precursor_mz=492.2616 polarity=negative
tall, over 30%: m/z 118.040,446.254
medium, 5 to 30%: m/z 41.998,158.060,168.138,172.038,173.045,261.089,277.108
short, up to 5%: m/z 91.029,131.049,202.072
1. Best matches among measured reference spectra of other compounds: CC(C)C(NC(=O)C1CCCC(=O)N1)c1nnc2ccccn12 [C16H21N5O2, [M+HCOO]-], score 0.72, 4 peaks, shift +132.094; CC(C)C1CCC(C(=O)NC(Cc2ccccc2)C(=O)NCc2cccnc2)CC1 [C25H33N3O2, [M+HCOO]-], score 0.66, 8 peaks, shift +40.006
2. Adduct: [M+HCOO]-
3. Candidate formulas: C26H33N5O2 (-0.1 ppm), C20H38ClF4N3O (-1.2 ppm), C20H39Cl2N7 (-2.2 ppm), C15H36ClF2N9O2 (-3.3 ppm); 38 CHNOPSFCl formulas within 5 ppm
4. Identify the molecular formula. C26H33N5O2
5. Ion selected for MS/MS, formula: C27H34N5O4-
6. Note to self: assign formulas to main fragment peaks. 446.254 C26H32N5O2-; 158.060 C8H6N4-; 41.998 CNO-
7. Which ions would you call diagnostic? 41.998 = cyanate
8. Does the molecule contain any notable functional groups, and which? amide; benzene ring; pyridine
9. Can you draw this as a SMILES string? CC(C)C1CCC(C(=O)NC(Cc2ccccc2)C(=O)NCc2nnc3ccccn23)CC1
10. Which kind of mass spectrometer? Orbitrap ID-X
11. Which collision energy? NCE 15/20/60 merged
